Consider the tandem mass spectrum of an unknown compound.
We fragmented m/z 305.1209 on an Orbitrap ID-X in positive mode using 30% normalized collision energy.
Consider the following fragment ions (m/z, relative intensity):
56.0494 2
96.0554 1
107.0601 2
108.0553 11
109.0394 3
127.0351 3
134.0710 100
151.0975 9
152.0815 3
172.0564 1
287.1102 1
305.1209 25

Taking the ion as [M+H]+, the neutral mass is 305.1209 - 1.0073 = 304.1136 Da.
A 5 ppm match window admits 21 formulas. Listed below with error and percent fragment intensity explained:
C15H14F2N4O +0.2 ppm, 100%
C10H20N6OS2 -1.2 ppm, 97%
C9H16N6O6 +1.6 ppm, 97%
C10H12N10O2 -2.8 ppm, 98%
C12H15F3N4O2 -3.6 ppm, 100%
Both C15H14F2N4O and C12H15F3N4O2 annotate the same product ions, yet the formula is C15H14F2N4O (+0.2 ppm, RDBE 10).
Fragment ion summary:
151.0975 C7H11N4+, loss of C8H4F2O
134.0710 C7H8N3+, loss of C8H7F2NO
127.0351 C7H5F2+, loss of C8H10N4O
108.0553 C5H6N3+, loss of C10H9F2NO
Fragment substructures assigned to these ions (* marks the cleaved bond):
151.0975 *NC1CN(c2cnccn2)C1
134.0710 *C1CN(c2cnccn2)C1
127.0351 *Cc1ccc(F)cc1F
Everything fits 2-(2,4-difluorophenyl)-N-[1-(pyrazin-2-yl)azetidin-3-yl]acetamide, C15H14F2N4O, SMILES O=C(Cc1ccc(F)cc1F)NC1CN(c2cnccn2)C1.
